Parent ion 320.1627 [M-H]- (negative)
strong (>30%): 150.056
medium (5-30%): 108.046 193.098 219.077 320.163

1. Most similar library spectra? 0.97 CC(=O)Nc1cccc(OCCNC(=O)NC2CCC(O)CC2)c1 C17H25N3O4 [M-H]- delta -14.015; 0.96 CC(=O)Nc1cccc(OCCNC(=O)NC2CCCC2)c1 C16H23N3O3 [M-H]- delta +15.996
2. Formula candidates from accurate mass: C14H28FN3S2 (-2.8 ppm), C16H23N3O4 (+3.5 ppm), C21H23NO2 (-9.0 ppm); 28 CHNOPSFCl formulas within 10 ppm
3. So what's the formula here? C16H23N3O4
4. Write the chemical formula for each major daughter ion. 219.077 C11H11N2O3-, 193.098 C10H13N2O2-, 150.056 C8H8NO2-, 108.046 C6H6NO-
5. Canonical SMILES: C1CC(NC(=O)NCCOc2cccc(NC(C)=O)c2)CCO1
6. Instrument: Bruker timsTOF Pro 2
7. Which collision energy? 20 eV
8. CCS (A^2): 175.4
